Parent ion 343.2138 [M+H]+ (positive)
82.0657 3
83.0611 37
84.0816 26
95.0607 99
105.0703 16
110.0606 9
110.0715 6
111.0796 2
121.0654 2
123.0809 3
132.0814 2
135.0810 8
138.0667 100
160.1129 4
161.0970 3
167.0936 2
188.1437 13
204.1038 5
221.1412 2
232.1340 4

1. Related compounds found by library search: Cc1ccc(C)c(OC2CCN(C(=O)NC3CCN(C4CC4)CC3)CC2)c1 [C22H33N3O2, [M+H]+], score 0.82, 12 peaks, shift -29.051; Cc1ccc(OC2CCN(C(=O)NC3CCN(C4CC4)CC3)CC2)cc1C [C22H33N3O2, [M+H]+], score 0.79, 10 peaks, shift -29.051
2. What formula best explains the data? C19H26N4O2
3. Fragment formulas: 138.0667 C6H8N3O+, 95.0607 C5H7N2+, 83.0611 C4H7N2+
4. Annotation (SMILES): C(NC(=O)N1CCC(Oc2c(C)cccc2C)CC1)c1cnn(C)c1
5. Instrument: Bruker timsTOF Pro 2
6. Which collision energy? 40 eV
7. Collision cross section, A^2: 179.3
